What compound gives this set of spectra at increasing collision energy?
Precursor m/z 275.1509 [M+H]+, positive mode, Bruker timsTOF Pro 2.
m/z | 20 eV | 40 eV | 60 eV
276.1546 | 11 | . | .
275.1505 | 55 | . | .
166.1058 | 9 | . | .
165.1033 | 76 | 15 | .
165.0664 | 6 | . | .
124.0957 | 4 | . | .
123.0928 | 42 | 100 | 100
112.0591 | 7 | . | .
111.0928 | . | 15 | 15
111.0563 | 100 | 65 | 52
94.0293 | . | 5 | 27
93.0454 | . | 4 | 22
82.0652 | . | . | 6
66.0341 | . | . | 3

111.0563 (C5H7N2O+) is most intense at low collision energy but is overtaken by 123.0928 (C7H11N2+) at high collision energy.
1. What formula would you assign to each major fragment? 165.1033 C9H13N2O+; 123.0928 C7H11N2+; 111.0928 C6H11N2+; 111.0563 C5H7N2O+; 94.0293 C5H4NO+; 93.0454 C5H5N2+
2. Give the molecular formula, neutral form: C14H18N4O2
3. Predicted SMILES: Cc1nn(C)c(C)c1CCC(=O)Nc1ncccc1O
